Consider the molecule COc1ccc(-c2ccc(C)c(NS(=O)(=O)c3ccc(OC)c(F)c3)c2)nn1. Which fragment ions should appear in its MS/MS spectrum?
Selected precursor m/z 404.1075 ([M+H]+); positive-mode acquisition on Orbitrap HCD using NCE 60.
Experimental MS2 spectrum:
- large (over 30%): 200.0809, 214.0968, 215.1046
- medium (5 to 30%): 106.0646, 122.0594, 144.0802, 172.0749, 187.0860, 188.0935
- small (up to 5%): 117.0694, 121.0755, 131.0723, 143.0720, 145.0647, 184.0862, 186.1016
